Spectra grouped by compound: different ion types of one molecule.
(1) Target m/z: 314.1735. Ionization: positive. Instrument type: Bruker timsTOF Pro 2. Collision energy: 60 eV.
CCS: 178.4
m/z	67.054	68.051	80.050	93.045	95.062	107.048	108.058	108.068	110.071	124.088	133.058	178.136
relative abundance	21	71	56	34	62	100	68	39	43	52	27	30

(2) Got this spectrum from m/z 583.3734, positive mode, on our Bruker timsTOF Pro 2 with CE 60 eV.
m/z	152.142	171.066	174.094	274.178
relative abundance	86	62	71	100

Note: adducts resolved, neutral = 291.1843 from 314.1735 as [M+Na]+, 291.1831 from 583.3734 as [2M+H]+.
{"formula": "C17H25NO3", "fragments": "from the [2M+H]+ precursor, 274.178 C17H24NO2+; 152.142 C10H18N+", "smiles": "Cc1coc(C)c1C(=O)N1CCCC1C1CCCCC1O"}
